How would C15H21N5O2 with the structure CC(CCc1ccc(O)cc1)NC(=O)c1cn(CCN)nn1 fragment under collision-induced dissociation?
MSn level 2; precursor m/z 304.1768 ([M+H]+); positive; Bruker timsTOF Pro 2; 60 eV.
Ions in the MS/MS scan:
107.050: 100, 77.039: 30, 111.056: 16, 79.055: 6, 83.061: 3, 71.061: 3
CCS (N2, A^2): 166.5
